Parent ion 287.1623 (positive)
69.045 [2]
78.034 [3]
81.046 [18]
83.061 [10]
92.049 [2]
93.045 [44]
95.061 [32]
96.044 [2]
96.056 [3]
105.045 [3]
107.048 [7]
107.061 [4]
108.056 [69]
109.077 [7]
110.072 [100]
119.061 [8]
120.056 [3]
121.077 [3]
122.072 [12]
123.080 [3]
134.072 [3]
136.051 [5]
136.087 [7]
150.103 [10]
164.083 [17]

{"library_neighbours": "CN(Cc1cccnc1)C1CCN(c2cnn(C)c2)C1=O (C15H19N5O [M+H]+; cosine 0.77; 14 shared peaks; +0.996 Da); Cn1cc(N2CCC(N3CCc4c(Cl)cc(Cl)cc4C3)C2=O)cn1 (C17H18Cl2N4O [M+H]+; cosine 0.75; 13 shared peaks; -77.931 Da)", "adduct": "[M+H]+", "neutral_mass": "286.1542", "formula": "C14H18N6O", "fragments": "110.072 C5H8N3+; 108.056 C5H6N3+; 95.061 C5H7N2+; 93.045 C5H5N2+; 81.046 C4H5N2+", "smiles": "CN(Cc1cnccn1)C1CCN(c2cnn(C)c2)C1=O", "instrument": "Bruker timsTOF Pro 2", "collision_energy": "60 eV", "ccs": "168.1"}
